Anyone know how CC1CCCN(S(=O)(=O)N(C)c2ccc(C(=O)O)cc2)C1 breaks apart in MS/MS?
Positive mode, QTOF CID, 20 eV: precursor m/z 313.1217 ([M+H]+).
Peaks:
84.0808 5
98.0966 37
100.1121 14
134.0604 100
150.0554 76
151.0629 72
162.0589 10
170.0280 2
204.1615 4
205.1705 17
249.1604 30
313.1217 25
Ion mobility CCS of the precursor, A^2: 171.1
